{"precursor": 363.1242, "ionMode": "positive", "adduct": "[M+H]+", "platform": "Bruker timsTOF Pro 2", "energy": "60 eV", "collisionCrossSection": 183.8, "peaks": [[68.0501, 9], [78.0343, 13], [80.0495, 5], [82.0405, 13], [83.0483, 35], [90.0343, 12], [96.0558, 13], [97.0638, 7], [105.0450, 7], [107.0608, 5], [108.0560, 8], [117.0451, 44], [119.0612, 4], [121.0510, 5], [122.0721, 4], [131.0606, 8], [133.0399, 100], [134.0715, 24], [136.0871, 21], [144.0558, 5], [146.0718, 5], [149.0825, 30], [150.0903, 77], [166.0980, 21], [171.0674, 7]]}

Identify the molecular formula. C15H18N6O3S. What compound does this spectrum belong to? N-[2-(methoxymethyl)-5H,6H,7H,8H-[1,2,4]triazolo[1,5-a]pyridin-8-yl]-1H-pyrrolo[2,3-b]pyridine-3-sulfonamide. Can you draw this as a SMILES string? COCc1nc2n(n1)CCCC2NS(=O)(=O)c1c[nH]c2ncccc12.
